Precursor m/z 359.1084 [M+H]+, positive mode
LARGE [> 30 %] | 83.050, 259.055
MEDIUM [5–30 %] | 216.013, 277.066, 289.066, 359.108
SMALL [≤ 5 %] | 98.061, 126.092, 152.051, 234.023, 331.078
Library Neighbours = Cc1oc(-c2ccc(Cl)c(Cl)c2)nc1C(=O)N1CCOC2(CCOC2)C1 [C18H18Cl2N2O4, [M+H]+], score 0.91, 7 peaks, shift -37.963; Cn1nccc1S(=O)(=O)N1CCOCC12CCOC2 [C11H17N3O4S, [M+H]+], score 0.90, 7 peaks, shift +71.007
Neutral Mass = 358.0999
Candidate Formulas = C15H17ClF2N4O2 (+0.9 ppm), C14H25F2O2PS2 (+2.7 ppm), C15H19FN2O5S (+3.5 ppm), C8H19F4N4O5P (-5.0 ppm), C18H21F3S2 (-7.1 ppm); 114 CHNOPSFCl formulas within 10 ppm
Formula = C15H19FN2O5S
Fragments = 289.066 C11H14FN2O4S+; 277.066 C10H14FN2O4S+; 259.055 C10H12FN2O3S+; 216.013 C8H7FNO3S+; 83.050 C5H7O+
Name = N-(5-{2,9-dioxa-6-azaspiro[4.5]decane-6-sulfonyl}-2-fluorophenyl)acetamide
Smiles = CC(=O)Nc1cc(S(=O)(=O)N2CCOCC23CCOC3)ccc1F
Instrument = Bruker timsTOF Pro 2
Collision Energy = 20 eV
